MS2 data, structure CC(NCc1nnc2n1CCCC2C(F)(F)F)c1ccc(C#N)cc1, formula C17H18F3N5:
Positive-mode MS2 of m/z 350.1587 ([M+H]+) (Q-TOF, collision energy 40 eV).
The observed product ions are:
mass/charge  norm. int.
130.065  5
132.056  5
152.062  4
172.068  4
192.075  100
Ion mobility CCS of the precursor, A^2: 171.4
